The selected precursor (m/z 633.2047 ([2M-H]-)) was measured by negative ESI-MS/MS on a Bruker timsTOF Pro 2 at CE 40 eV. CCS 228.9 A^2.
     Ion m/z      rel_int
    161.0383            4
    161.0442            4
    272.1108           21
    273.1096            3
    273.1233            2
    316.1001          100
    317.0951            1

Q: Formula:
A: C17H16FNO4
